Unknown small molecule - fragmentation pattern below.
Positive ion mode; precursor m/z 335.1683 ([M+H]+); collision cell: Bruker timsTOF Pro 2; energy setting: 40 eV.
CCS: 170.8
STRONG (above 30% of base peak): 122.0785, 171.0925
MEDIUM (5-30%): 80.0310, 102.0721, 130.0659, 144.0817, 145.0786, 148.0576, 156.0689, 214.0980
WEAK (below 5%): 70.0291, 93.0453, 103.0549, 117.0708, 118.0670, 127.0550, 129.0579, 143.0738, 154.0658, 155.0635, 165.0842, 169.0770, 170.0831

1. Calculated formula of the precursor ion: C17H21F2N4O+
2. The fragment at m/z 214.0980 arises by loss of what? C5H9F2N
3. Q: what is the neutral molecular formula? C17H20F2N4O
4. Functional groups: urea, benzene ring, pyrrolidine, pyrazole
5. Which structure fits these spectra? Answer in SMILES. CC(NC(=O)N1CCCC1C(F)F)c1cccc(-n2cccn2)c1
